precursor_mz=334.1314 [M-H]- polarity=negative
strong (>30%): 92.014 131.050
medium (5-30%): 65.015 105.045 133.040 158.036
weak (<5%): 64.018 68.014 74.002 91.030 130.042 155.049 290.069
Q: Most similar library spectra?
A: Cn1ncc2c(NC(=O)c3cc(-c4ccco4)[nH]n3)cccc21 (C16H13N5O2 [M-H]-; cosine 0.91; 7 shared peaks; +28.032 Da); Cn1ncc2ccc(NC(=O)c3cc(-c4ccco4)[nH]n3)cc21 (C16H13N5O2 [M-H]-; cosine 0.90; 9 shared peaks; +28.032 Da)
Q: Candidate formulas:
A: C18H17N5O2 (+1.3 ppm), C14H25NO6S (-4.7 ppm), C13H25F4NS2 (+6.6 ppm); 49 CHNOPSFCl formulas within 10 ppm
Q: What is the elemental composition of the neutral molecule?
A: C18H17N5O2
Q: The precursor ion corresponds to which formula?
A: C18H16N5O2-
Q: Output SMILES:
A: CC(C)n1ncc2cc(NC(=O)c3cc(-c4ccco4)[nH]n3)ccc21
Q: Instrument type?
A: Bruker timsTOF Pro 2
Q: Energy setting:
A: 60 eV
Q: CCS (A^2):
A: 191.2
